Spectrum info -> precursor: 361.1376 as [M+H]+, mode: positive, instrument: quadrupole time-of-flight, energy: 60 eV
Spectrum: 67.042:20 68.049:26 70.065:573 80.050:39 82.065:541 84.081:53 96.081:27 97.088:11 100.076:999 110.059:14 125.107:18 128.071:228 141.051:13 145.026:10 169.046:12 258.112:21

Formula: C16H19F3N2O4
Smiles: O=C(CN1CCCC1C(=O)O)NCCOc1ccc(C(F)(F)F)cc1
